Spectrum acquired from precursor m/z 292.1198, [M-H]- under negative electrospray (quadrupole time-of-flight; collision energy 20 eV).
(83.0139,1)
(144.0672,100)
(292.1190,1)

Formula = C15H19NO5
Precursor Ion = C15H18NO5-
Fragments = 144.0672 C6H10NO3-
Rdbe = 7
Smiles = COc1ccccc1CC(=O)N1CCOCC1CC(=O)O
